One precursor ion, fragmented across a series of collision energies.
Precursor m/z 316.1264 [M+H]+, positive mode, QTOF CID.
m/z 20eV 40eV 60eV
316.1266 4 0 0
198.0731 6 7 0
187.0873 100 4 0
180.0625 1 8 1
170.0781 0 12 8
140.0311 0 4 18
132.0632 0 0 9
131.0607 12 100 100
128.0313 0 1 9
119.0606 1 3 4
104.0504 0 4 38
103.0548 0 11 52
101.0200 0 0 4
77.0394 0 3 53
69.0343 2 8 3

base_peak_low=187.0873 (C11H11N2O+); base_peak_high=131.0607 (C8H7N2+)
Question: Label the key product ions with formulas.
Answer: 187.0873 C11H11N2O+, 170.0781 C9H10F2N+, 140.0311 C7H4F2N+, 131.0607 C8H7N2+
Question: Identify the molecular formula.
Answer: C17H15F2N3O
Question: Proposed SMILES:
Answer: CC(Cn1ncc2ccccc21)C(=O)Nc1ccc(F)cc1F
Question: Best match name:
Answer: N-(2,4-difluorophenyl)-3-(1H-indazol-1-yl)-2-methylpropanamide
